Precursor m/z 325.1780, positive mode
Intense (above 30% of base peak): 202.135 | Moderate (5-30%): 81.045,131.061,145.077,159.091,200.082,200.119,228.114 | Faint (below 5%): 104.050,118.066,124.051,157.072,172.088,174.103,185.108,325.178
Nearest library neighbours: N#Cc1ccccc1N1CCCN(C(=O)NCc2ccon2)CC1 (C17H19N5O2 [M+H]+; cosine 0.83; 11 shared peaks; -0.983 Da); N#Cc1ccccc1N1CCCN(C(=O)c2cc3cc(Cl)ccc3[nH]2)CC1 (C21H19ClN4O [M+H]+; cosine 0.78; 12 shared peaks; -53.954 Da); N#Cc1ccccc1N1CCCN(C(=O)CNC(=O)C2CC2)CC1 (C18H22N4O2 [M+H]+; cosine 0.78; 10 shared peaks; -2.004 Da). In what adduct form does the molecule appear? [M+H]+. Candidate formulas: C17H20N6O (+2.7 ppm), C16H30ClFOS (+5.3 ppm), C21H24O3 (-5.6 ppm), C13H26ClFN4O2 (-6.5 ppm), C11H25ClN6O3 (+9.4 ppm); 35 CHNOPSFCl formulas within 10 ppm. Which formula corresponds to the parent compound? C17H20N6O. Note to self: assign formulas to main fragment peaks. 228.114 C13H14N3O+; 202.135 C12H16N3+; 200.119 C12H14N3+; 200.082 C11H10N3O+; 159.091 C10H11N2+; 145.077 C9H9N2+; 131.061 C8H7N2+; 81.045 C4H5N2+. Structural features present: aniline nitrogen; nitrile; urea; benzene ring; pyrazole. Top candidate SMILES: N#Cc1ccccc1N1CCCN(C(=O)NCc2cc[nH]n2)CC1. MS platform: Bruker timsTOF Pro 2. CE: 20/40/60 eV combined. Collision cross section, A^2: 173.1.
